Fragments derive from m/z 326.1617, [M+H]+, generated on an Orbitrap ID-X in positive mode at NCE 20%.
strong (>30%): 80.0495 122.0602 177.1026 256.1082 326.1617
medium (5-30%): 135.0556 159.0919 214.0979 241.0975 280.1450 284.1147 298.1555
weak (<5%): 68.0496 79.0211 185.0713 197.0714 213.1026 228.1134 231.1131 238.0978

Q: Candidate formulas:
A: C12H22F3N5S (-1.2 ppm), C17H19N5O2 (+1.7 ppm), C17H27NOS2 (+3.1 ppm); 15 CHNOPSFCl formulas within 5 ppm
Q: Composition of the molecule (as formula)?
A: C17H19N5O2
Q: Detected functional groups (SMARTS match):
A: amide; benzene ring
Q: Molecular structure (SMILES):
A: CC(C)n1nnc2ccc(NC(=O)CCn3cccc3)cc2c1=O
